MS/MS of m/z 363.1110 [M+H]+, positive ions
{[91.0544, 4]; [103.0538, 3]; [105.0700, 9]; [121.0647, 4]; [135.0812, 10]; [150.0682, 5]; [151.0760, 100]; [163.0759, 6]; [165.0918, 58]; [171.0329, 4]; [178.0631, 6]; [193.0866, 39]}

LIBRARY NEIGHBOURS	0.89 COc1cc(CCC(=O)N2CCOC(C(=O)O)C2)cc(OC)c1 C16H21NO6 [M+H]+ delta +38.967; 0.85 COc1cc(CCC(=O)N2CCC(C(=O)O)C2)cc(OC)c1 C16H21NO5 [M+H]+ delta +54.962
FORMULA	C18H19ClN2O4
SMILES	COc1cc(CCC(=O)Nc2ccc(Cl)c(C(N)=O)c2)cc(OC)c1
INSTRUMENT	Bruker timsTOF Pro 2
COLLISION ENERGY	40 eV
CCS	178.1
